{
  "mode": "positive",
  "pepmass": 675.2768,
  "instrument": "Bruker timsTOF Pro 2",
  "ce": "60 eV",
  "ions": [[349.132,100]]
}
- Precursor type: [2M+Na]+
- Calculate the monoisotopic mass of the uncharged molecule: 326.1431
- Give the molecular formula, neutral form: C19H19FN2O2
